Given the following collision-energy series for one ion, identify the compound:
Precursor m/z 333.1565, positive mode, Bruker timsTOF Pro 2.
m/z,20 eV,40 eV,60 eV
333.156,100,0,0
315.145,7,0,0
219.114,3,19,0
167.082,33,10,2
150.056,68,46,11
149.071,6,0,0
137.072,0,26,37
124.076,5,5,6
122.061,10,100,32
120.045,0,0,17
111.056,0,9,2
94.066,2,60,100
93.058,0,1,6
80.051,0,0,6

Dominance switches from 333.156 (C16H21N4O4+) to 94.066 (C6H8N+) across the collision energy range.
adduct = [M+H]+
fragments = 219.114 C12H15N2O2+, 167.082 C8H11N2O2+, 150.056 C8H8NO2+, 137.072 C7H9N2O+, 122.061 C7H8NO+, 120.045 C7H6NO+, 94.066 C6H8N+
formula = C16H20N4O4
smiles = n1cc(OC2COCC2NC(=O)c2oc(C3CC3)nc2C)cn1C
name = 2-cyclopropyl-4-methyl-N-[(3S,4S)-4-[(1-methyl-1H-pyrazol-4-yl)oxy]oxolan-3-yl]-1,3-oxazole-5-carboxamide
